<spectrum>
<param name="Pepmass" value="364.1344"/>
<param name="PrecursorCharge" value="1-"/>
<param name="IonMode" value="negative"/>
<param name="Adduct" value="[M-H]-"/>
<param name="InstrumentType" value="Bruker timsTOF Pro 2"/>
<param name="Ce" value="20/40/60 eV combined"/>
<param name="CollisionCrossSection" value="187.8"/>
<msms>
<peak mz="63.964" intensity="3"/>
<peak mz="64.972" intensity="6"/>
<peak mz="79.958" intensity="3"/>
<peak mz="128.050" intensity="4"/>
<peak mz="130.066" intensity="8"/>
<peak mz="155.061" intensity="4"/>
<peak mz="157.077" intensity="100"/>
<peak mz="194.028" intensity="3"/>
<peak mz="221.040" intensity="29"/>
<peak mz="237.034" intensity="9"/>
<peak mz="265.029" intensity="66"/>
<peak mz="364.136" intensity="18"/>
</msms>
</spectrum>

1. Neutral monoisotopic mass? 365.1409
2. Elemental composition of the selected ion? C17H22N3O4S-
3. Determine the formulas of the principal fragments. 265.029 C11H9N2O4S-; 221.040 C10H9N2O2S-; 157.077 C10H9N2-
4. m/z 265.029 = C11H9N2O4S-
5. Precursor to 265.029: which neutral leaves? C6H13N
6. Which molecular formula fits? C17H23N3O4S
7. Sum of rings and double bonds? 8
8. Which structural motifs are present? carboxylic acid, sulfonamide, benzene ring, indole, piperidine
9. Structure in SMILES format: C1CC(C)CCN1S(=O)(=O)NC(Cc1c[nH]c2ccccc12)C(=O)O
